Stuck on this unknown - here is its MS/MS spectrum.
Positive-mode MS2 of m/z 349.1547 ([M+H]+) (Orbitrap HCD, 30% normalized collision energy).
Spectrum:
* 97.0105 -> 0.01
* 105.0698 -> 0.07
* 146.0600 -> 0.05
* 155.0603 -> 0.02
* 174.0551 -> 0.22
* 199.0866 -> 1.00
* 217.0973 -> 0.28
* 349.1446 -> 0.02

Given [M+H]+, one obtains M = 349.1547 - 1.0073 = 348.1474 Da.
Candidate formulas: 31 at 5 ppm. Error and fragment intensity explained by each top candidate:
C21H20N2O3 +0.1 ppm, 99%
C16H21ClN6O +2.5 ppm, 99%
C15H21N6O2P +3.1 ppm, 99%
Tie-break: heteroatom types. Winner C21H20N2O3 (+0.1 ppm, RDBE 13); runner-up C16H21ClN6O needs more element kinds.
Explained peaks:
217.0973 C12H13N2O2+, loss of C9H8O
199.0866 C12H11N2O+, loss of C9H10O2
174.0551 C10H8NO2+, loss of C11H13NO
146.0600 C9H8NO+, loss of C12H13NO2
105.0698 C8H9+, loss of C13H12N2O3
Identified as c1cccc2ccc(C(=O)NCCOC(=O)Cc3ccc(C)cc3)nc12 (molecular formula C21H20N2O3).
